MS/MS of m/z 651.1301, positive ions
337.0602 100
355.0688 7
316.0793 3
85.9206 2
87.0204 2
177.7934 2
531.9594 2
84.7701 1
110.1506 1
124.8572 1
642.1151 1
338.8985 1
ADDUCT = [2M+Na]+
FORMULA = C14H13F3N2OS
SMILES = O=C(NCC(F)(F)F)c1ccc(NCc2cccs2)cc1
INSTRUMENT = Bruker timsTOF Pro 2
COLLISION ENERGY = 40 eV
CCS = 294.0
